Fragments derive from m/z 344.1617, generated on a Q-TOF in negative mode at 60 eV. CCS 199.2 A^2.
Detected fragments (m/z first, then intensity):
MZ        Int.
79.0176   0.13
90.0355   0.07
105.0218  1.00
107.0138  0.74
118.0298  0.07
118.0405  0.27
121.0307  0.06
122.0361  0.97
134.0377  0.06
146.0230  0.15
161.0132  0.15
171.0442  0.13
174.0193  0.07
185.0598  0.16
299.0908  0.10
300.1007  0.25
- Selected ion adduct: [M-H]-
- Mass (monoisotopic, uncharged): 345.1689
- Possible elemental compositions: C18H23N3O4 (+0.3 ppm), C13H29FNO6P (-7.8 ppm), C14H29ClFNO5 (-8.3 ppm), C10H24FN5O7 (+8.7 ppm); 48 CHNOPSFCl formulas within 10 ppm
- What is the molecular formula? C18H23N3O4
- Canonical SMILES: CCOc1ccc(C(=O)Nc2cnn(CC3CCCO3)c2)cc1OC
